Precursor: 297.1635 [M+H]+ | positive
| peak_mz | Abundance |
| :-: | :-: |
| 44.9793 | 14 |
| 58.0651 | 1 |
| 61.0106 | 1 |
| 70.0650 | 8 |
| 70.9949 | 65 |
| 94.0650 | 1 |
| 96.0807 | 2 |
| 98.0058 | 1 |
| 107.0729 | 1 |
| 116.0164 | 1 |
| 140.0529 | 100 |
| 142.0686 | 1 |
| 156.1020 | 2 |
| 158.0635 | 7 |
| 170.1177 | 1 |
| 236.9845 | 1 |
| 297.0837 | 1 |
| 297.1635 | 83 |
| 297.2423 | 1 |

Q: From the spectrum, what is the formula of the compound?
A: C15H24N2O2S
Q: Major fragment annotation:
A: 140.0529 C7H10NS+; 70.0650 C4H8N+
Q: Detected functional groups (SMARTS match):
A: carboxylic acid, tertiary amine, piperidine, thiazole
Q: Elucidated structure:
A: CC(C)c1nc(CN2CCCC(CCC(=O)O)C2)cs1
Q: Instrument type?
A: Orbitrap ID-X, MSn scans merged into one pseudo-MS2
Q: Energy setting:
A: stepped or merged NCE 20/40/45/60
